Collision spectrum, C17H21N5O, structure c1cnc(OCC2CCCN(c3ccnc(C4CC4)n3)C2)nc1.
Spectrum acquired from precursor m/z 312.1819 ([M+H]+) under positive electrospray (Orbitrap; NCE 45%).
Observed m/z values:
Low abundance: m/z 81.0697 136.0867 312.1817 119.0602
Less abundant: m/z 148.0867 188.1180
Abundant: m/z 162.1024 216.1494
